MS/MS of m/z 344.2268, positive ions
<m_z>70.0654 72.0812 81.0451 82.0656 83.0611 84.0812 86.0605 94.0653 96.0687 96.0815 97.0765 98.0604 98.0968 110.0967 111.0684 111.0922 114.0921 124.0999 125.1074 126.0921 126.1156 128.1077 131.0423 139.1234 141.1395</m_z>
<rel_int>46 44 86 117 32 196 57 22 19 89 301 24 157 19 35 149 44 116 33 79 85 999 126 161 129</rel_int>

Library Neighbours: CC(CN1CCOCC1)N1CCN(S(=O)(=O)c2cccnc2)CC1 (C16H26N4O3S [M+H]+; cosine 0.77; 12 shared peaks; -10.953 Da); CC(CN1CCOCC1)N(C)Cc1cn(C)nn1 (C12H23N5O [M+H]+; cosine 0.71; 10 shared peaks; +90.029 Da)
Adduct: [M+H]+
Formula: C16H27F2N5O
Fragments: 128.1077 C7H14NO+, 97.0765 C5H9N2+, 84.0812 C5H10N+
Smiles: CC(CN1CCOCC1)N1CCN(Cc2nccn2C(F)F)CC1
Instrument: Bruker timsTOF Pro 2
Collision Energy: 60 eV
Ccs: 178.1
